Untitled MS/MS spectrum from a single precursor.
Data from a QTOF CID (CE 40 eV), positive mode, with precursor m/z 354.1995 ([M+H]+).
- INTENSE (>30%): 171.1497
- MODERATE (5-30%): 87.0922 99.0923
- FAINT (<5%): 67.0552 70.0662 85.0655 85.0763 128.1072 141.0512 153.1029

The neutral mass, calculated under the [M+H]+ assumption, is 354.1995 - 1.0073 = 353.1922 Da.
Within 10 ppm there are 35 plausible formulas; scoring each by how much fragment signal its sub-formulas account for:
C13H23N9O3 -0.5 ppm, 100%
C18H25F2N3O2 +2.1 ppm, 100%
C11H22F3N9O +6.5 ppm, 100%
C17H27N3O5 -8.1 ppm, 100%
Coverage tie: C18H25F2N3O2 and C13H23N9O3. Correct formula C18H25F2N3O2, mass error +2.1 ppm, RDBE 7.
Breaking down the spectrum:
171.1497 C9H19N2O+, loss of C9H7F2NO
141.0512 C8H7F2+, loss of C10H19N3O2
99.0923 C5H11N2+, loss of C13H15F2NO2
87.0922 C4H11N2+, loss of C14H15F2NO2
Match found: C18H25F2N3O2 / O=C(NCCc1c(F)cccc1F)N1CCN(C2CCOCC2)CC1
